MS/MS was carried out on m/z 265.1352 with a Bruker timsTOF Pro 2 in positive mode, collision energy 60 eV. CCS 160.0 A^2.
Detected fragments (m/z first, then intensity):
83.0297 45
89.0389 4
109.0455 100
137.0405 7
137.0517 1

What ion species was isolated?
[M+H]+
Which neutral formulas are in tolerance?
C14H17FN2O2 (+2.0 ppm), C9H17F5N2O (+6.9 ppm), C7H14F2N8O (+7.8 ppm); 13 CHNOPSFCl formulas within 10 ppm
Candidate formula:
C14H17FN2O2
Fragment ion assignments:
137.0405 C8H6FO+, 109.0455 C7H6F+, 89.0389 C7H5+
Are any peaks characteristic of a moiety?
109.0455 = fluorobenzyl
Substructures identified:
amide, benzene ring, pyrrolidine, aryl fluoride
Structure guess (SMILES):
Cc1cc(F)cc(C(=O)N2CC(C)C(C(N)=O)C2)c1
